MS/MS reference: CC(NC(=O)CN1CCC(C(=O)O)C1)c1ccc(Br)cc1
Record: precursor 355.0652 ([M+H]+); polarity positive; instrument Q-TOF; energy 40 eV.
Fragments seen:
strong (>30%): 104.0624 [C8H8+] 128.0708 [C6H10NO2+] 182.9805 [C8H8Br+]
medium (5-30%): 110.0604 [C6H8NO+]
weak (<5%): 78.0473 [C6H6+] 103.0547 [C8H7+]
Ion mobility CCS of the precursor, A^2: 182.4
